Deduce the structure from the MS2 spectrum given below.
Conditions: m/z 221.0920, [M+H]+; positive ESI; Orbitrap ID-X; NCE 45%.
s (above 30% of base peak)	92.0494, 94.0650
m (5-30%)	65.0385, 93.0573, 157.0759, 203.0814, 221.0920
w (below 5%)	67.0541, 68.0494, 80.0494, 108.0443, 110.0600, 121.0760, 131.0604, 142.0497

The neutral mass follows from [M+H]+ as 221.0920 - 1.0073 = 220.0847 Da.
Got 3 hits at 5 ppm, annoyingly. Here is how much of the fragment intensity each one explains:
C11H12N2O3 -0.3 ppm, 100%
C9H14F2N2S +0.7 ppm, 90%
C6H13ClN6O +3.6 ppm, 47%
The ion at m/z 157.0759 discriminates the candidates: C11H12N2O3 gives C10H9N2+, while C9H14F2N2S offers no subformula.
C11H12N2O3 explains the most fragment signal, so it is taken as the formula (-0.3 ppm, 7 rings plus double bonds).
Assigned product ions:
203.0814 C11H11N2O2+, loss of water (H2O)
157.0759 C10H9N2+, loss of CH4O3
110.0600 C6H8NO+, loss of C5H5NO2
94.0650 C6H8N+, loss of C5H5NO3
93.0573 C6H7N+, loss of C5H6NO3
92.0494 C6H6N+, loss of C5H7NO3
80.0494 C5H6N+, loss of C6H7NO3
Substructure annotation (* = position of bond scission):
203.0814 *C(=O)C1CC(=O)N(Cc2cccnc2)C1
94.0650 *Cc1cccnc1
93.0573 *Cc1cccnc1
92.0494 *Cc1cccnc1
Answer: C11H12N2O3, O=C(O)C1CC(=O)N(Cc2cccnc2)C1
